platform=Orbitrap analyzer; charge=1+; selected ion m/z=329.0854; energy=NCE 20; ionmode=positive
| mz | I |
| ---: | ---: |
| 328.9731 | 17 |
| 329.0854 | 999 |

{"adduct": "[M+H]+", "formula": "C19H12N4S"}
